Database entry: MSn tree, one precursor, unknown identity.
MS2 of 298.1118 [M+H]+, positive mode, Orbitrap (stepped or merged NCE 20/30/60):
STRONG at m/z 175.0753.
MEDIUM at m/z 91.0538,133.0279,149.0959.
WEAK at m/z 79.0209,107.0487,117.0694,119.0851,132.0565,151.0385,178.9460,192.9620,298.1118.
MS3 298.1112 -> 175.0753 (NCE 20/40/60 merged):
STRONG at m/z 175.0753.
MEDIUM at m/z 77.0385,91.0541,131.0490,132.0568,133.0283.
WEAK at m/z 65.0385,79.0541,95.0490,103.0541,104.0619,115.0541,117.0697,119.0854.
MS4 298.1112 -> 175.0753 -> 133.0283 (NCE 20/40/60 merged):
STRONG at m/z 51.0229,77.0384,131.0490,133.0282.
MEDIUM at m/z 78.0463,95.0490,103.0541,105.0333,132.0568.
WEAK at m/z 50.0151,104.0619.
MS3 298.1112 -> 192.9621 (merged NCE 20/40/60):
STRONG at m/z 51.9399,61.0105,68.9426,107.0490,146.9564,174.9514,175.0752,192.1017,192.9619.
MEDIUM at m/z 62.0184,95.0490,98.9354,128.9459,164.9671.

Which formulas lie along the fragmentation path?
C14H20NO4S+ -(C3H9NO2S)-> C11H11O2+ -(C3H6)-> C8H5O2+
{"formula": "C14H19NO4S", "smiles": "C(C)(C)S(=O)(=O)NC(=O)c1ccc2c(c1)C(C)(C)CO2", "name": "3,3-dimethyl-N-(propane-2-sulfonyl)-2,3-dihydro-1-benzofuran-5-carboxamide"}
